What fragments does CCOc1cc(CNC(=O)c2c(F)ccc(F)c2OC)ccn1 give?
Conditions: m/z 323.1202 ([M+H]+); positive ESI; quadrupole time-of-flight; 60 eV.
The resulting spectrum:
# tall
156.003,171.026
# medium
80.050,95.031,100.013,105.046,113.021,115.036,123.056,128.008
# short
78.034,143.031
Ion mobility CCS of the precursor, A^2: 172.4
